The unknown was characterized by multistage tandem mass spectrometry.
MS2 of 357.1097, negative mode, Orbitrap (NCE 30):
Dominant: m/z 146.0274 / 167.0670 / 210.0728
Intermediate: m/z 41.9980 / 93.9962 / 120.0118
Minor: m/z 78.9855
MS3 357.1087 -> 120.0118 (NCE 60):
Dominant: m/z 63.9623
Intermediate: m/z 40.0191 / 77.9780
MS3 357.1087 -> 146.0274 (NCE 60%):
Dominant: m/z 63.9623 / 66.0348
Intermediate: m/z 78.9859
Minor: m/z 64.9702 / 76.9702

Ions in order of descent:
C16H19F2N2O3S- -(C13H13F2NO)-> C3H6NO2S-
C16H19F2N2O3S- -(C11H11F2NO)-> C5H8NO2S-
Ionized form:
[M-H]-
Predicted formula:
C16H20F2N2O3S
In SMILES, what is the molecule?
CC1(c2ccc(F)c(F)c2)CC1C(=O)NC1CC(NS(C)(=O)=O)C1
